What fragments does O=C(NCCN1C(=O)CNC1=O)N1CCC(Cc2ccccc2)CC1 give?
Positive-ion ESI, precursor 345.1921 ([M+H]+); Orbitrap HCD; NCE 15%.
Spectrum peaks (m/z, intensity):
	91.054(39) = C7H7+
	126.066(93) = C5H8N3O+
	170.056(164) = C6H8N3O3+
	176.143(917) = C12H18N+
	202.123(999) = C13H16NO+
	345.192(800) = C18H25N4O3+
